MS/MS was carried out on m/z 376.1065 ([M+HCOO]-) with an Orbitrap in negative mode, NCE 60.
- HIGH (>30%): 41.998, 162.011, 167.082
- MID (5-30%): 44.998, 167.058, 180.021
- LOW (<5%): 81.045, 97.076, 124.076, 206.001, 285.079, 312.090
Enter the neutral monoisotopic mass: 331.1088
Precursor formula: C18H19ClN3O4-
Which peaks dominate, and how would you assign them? 285.079 C16H14ClN2O-; 167.082 C8H11N2O2-; 162.011 C9H5ClN-; 41.998 CNO-
Q: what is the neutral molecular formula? C17H18ClN3O2
What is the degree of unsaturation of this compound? 10
Write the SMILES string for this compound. NC(=O)C1(NC(=O)c2ccc(Cl)c3ncccc23)CCCCC1
